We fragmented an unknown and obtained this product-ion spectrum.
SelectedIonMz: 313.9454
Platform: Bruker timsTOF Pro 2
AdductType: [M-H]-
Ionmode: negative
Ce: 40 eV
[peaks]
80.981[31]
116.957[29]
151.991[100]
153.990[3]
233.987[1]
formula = C12H7Cl2NO3S
smiles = O=C(O)c1ccc(Cl)c(NC(=O)c2ccc(Cl)s2)c1
name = 4-chloro-3-(5-chlorothiophene-2-amido)benzoic acid
